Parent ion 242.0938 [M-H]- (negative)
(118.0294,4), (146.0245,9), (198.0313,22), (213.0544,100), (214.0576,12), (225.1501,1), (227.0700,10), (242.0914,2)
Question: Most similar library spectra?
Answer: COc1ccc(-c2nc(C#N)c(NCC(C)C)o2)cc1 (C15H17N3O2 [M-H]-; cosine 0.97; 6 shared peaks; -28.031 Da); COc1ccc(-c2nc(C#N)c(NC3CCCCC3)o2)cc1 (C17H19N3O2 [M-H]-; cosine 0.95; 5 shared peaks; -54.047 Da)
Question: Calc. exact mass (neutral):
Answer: 243.1008
Question: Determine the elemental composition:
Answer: C13H13N3O2
Question: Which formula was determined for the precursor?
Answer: C13H12N3O2-
Question: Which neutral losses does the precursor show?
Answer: CH3 (a methyl radical) to 227.0700
Question: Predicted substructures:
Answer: methoxy; nitrile; benzene ring
Question: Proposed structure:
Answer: N#Cc1nc(-c2ccc(OC)cc2)oc1NCC
Question: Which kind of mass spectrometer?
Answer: Bruker timsTOF Pro 2
Question: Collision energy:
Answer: 20/40/60 eV combined
Question: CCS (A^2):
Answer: 159.3
